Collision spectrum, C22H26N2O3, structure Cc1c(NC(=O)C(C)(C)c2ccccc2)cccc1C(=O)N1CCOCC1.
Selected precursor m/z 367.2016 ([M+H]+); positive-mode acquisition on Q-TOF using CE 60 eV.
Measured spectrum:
strong (>30%): m/z 91.0553 [C7H7+] / 119.0866 [C9H11+]
medium (5-30%): m/z 79.0555 [C6H7+] / 106.0661 [C7H8N+] / 134.0604 [C8H8NO+] / 174.0928 [C11H12NO+]
weak (<5%): m/z 77.0399 [C6H5+] / 194.0983
